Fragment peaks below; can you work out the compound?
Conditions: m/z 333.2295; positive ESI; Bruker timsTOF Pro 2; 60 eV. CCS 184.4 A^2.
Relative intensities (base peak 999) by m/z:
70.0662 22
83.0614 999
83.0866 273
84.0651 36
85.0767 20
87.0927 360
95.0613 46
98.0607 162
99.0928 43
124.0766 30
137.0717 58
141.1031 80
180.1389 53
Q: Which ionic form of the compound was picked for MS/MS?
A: [M+H]+
Q: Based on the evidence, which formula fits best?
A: C18H28N4O2
Q: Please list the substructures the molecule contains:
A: amide; piperazine; pyrazole
Q: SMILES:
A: C1CCCC(C(=O)N2CCN(C(=O)CCn3cc(C)cn3)CC2)C1
Q: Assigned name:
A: 1-(4-cyclohexanecarbonylpiperazin-1-yl)-3-(4-methyl-1H-pyrazol-1-yl)propan-1-one
